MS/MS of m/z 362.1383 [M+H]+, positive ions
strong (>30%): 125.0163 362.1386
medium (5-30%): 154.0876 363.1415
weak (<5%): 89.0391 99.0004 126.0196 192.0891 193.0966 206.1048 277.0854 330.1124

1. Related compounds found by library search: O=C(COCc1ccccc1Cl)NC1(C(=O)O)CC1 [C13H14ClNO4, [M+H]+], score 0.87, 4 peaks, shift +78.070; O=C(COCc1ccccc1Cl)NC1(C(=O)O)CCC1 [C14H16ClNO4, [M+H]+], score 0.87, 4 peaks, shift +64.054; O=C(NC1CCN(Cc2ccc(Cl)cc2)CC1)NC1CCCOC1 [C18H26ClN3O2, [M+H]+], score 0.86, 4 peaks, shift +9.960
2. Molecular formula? C17H20ClN5O2
3. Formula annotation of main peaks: 330.1124 C16H17ClN5O+, 125.0163 C7H6Cl+, 89.0391 C7H5+
4. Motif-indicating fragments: 125.0163 = chlorobenzyl
5. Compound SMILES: COCc1cc(N(CCCO)Cc2cccc(Cl)c2)n2ncnc2n1
6. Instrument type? Bruker timsTOF Pro 2
7. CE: stepped 20/40/60 eV
8. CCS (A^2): 186.4
